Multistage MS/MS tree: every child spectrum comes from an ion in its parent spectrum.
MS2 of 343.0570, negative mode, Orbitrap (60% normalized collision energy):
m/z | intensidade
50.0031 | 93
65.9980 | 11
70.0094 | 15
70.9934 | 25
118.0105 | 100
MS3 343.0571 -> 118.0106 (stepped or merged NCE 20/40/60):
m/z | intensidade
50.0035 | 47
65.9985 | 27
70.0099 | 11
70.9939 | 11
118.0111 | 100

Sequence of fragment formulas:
C14H13F2N2O4S- -(C10H11NO3S)-> C4H2F2NO-
- Adduct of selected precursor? [M-H]-
- Give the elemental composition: C14H14F2N2O4S
- Structure, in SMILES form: O=S(=O)(NCc1cc(C(F)F)on1)c1ccc2c(c1)CCCO2
